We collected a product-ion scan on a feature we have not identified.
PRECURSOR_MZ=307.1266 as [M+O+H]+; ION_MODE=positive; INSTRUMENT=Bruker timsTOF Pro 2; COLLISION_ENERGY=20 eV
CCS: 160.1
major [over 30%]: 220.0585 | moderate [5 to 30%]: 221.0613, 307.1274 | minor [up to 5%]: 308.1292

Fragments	220.0585 C9H9F3NO2+
Formula	C13H17F3N2O2
Rdbe	5
Smiles	FC(F)(F)c1occc1C(=O)N(C)CCN1CCCC1
Name	N-methyl-N-[2-(pyrrolidin-1-yl)ethyl]-2-(trifluoromethyl)furan-3-carboxamide
